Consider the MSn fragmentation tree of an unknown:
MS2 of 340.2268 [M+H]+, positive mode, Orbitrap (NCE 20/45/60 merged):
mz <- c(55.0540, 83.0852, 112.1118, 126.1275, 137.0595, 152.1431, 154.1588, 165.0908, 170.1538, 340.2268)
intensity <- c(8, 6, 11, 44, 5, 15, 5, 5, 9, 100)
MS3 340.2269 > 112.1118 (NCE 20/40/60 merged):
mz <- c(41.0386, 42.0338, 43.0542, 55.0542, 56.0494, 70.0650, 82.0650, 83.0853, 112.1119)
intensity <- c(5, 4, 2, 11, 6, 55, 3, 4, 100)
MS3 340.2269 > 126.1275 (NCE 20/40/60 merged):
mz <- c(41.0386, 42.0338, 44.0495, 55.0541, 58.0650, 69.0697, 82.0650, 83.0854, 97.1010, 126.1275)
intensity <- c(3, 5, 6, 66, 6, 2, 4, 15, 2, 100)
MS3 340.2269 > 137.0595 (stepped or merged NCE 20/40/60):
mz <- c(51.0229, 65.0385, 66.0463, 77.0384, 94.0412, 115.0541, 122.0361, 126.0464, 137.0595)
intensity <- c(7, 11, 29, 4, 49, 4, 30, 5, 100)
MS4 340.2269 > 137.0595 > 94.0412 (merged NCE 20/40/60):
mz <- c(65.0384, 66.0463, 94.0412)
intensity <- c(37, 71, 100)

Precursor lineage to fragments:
C22H30NO2+ -(C15H16O2)-> C7H14N+
C22H30NO2+ -(C14H14O2)-> C8H16N+
C22H30NO2+ -(C14H21N)-> C8H9O2+ -(C2H3O)-> C6H6O+
{"formula": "C22H29NO2", "smiles": "C1C(C)CC(C)CN1CC(O)COc1ccc(-c2ccccc2)cc1"}
